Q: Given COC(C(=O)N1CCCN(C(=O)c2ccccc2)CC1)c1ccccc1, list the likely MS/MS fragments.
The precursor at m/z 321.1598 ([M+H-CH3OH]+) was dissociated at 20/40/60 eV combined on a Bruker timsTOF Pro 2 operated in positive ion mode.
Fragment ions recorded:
m/z | Intensität | Zuordnung
:--- | :--- | :---
77.0387 | 51 | C6H5+
105.0341 | 95 | C7H5O+
162.0920 | 9 | C10H12NO+
188.1075 | 5 | C12H14NO+
203.1188 | 3 | C12H15N2O+
321.1601 | 100 | C20H21N2O2+
